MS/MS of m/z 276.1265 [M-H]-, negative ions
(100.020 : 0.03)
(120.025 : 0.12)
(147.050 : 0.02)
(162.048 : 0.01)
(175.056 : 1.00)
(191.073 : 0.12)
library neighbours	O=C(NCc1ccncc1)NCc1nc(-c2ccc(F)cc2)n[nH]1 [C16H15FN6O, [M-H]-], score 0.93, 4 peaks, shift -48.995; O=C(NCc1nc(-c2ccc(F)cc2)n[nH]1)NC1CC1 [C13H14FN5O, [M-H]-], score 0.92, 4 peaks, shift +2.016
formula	C13H16FN5O
fragments	191.073 C9H8FN4-
smiles	CC(C)NC(=O)NCc1nc(-c2ccc(F)cc2)n[nH]1
instrument	Bruker timsTOF Pro 2
collision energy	60 eV
ccs	166.1
